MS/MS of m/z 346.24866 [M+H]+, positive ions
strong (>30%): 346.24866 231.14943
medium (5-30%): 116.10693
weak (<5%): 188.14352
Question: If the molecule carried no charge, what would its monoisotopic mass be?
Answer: 345.2416
Question: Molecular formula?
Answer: C20H31N3O2
Question: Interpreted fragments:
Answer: 231.14943 C14H19N2O+, 116.10693 C6H14NO+
Question: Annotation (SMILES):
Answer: CC1(O)CCCN(C(=O)NC2CCN(CCc3ccccc3)CC2)C1
Question: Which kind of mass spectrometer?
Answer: Orbitrap ID-X
Question: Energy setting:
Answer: NCE 20%
